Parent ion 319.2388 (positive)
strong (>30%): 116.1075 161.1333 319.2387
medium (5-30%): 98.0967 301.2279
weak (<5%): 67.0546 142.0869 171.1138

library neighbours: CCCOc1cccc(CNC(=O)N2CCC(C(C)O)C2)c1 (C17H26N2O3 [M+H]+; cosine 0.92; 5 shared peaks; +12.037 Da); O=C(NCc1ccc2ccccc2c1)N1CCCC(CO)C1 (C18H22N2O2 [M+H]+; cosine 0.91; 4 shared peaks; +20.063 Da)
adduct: [M+H]+
candidate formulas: C16H31FN2O3 (-1.1 ppm), C19H30N2O2 (+2.5 ppm), C17H35O3P (-2.7 ppm), C14H31ClN6 (+5.2 ppm); 9 CHNOPSFCl formulas within 10 ppm
formula: C19H30N2O2
fragments: 161.1333 C12H17+; 116.1075 C6H14NO+; 98.0967 C6H12N+
name: 3-[(3-hydroxycyclobutyl)methyl]-3-methyl-1-{[4-(2-methylbutan-2-yl)phenyl]methyl}urea
smiles: CCC(C)(C)c1ccc(CNC(=O)N(C)CC2CC(O)C2)cc1
instrument: Bruker timsTOF Pro 2
collision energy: 20 eV
ccs: 186.7
